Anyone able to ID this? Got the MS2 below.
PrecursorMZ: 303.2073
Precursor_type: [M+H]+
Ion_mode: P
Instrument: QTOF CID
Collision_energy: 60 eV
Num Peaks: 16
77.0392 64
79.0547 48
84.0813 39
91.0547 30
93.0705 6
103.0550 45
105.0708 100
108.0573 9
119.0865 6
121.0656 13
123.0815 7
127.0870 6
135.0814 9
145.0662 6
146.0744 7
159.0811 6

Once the [M+H]+ adduct is accounted for, M = 303.2073 - 1.0073 = 302.2000 Da.
Candidates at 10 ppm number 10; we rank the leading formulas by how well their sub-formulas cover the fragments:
C18H26N2O2 +2.0 ppm, 100%
C11H26N8S -0.3 ppm, 86%
C11H23FN8O +7.1 ppm, 86%
C13H27ClN6 +4.8 ppm, 37%
Going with C18H26N2O2 here - most fragments fit it, +2.0 ppm off, RDBE 7.
Main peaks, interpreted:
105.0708 C8H9+, loss of C10H18N2O2
103.0550 C8H7+, loss of C10H20N2O2
84.0813 C5H10N+, loss of C13H17NO2; tetrahydropyridinium (piperidine type)
79.0547 C6H7+, loss of C12H20N2O2
77.0392 C6H5+, loss of C12H22N2O2; phenyl
Matched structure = N-(cyclopropylmethyl)-4-(2,5-dimethylphenoxy)piperidine-1-carboxamide, C18H26N2O2, Cc1ccc(C)c(OC2CCN(C(=O)NCC3CC3)CC2)c1
